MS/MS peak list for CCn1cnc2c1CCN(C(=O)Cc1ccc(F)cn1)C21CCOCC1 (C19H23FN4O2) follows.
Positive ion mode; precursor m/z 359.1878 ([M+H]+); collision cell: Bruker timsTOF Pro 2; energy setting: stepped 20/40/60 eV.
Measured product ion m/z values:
big peaks: 359.1890 [C19H24FN4O2+],218.1299
mid-size peaks: 329.1781 [C18H22FN4O+],341.1782 [C19H22FN4O+],175.1240,147.0926,230.1298,248.1400 [C13H18N3O2+],110.0410 [C6H5FN+],187.1241,161.1081,134.0848
small peaks: 120.0807 [C8H10N+],205.1343,162.1151 [C10H14N2+],163.1231 [C10H15N2+]
